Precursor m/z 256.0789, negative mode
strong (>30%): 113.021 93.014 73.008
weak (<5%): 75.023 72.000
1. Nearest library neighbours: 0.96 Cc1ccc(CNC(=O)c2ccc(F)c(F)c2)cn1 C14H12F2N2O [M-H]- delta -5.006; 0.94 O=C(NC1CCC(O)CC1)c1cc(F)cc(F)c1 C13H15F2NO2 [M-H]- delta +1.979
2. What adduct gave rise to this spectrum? [M-H]-
3. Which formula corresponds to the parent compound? C12H13F2NO3
4. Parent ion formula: C12H12F2NO3-
5. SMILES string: CCCN(CC(=O)O)C(=O)c1cccc(F)c1F
6. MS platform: Bruker timsTOF Pro 2
7. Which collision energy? 60 eV
